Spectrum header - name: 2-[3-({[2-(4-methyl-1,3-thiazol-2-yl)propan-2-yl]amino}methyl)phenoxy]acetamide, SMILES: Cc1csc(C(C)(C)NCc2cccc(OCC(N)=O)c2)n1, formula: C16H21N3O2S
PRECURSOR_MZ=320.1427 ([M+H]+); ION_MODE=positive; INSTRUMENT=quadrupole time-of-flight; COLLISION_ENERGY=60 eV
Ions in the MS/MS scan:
73.011(27) 77.039(12) [C6H5+] 79.054(8) [C6H7+] 100.022(26) [C4H6NS+] 107.049(87) [C7H7O+] 112.022(12) 140.053(100) [C7H10NS+] 164.071(10) [C9H10NO2+]
Collision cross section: 166.8
